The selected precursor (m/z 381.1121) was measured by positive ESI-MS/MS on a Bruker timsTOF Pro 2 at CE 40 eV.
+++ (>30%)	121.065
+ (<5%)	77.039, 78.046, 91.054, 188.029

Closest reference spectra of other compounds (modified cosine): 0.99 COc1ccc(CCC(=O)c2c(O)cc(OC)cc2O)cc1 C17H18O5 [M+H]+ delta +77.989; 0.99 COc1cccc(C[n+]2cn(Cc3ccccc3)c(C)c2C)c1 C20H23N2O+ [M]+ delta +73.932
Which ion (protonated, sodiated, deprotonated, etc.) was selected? [M+H]+
Suggest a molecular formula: C18H16N6O2S
Determine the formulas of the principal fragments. 121.065 C8H9O+, 91.054 C7H7+
Telltale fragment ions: 121.065 = methoxybenzyl; 91.054 = benzyl/tropylium; 77.039 = phenyl
Give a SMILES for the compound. COc1ccc(CNC(=O)CSc2nc3ccccc3c3nnnn23)cc1
